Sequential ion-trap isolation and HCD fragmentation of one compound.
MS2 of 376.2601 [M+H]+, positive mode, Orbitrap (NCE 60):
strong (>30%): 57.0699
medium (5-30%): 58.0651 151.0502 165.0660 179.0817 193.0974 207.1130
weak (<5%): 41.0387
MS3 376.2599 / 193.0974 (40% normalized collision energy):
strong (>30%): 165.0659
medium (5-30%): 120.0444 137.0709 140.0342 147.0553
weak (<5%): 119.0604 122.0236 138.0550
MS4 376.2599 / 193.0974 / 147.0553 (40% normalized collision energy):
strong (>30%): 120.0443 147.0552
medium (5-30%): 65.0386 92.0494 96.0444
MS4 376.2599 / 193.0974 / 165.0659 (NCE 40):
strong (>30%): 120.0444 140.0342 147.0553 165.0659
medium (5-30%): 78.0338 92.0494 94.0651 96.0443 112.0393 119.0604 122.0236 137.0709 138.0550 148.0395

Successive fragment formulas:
C21H34N3O3+, minus C11H21NO gives C10H13N2O2+, minus C2H6O gives C8H7N2O+
C21H34N3O3+, minus C11H21NO gives C10H13N2O2+, minus C2H4 gives C8H9N2O2+
1. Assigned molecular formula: C21H33N3O3
2. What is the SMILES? CCOC(=O)c1ccc(N2CCCN(C(=O)C(C)C(CC)CC)CC2)nc1
